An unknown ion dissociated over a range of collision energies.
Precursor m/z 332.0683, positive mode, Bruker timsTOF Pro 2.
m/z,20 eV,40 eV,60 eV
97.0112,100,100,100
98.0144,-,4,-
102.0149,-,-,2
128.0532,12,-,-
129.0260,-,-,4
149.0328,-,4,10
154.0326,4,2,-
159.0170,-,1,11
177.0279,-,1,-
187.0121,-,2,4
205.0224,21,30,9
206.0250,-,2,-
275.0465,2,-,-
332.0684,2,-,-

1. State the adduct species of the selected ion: [M+H]+
2. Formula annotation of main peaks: 205.0224 C7H4F3N2O2+; 159.0170 C6H2F3N2+; 149.0328 C5H4F3N2+; 128.0532 C6H10NS+; 97.0112 C5H5S+
3. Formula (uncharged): C13H12F3N3O2S
4. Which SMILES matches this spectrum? CN(Cc1ccsc1)C(=O)Nc1cc(C(F)(F)F)c[nH]c1=O
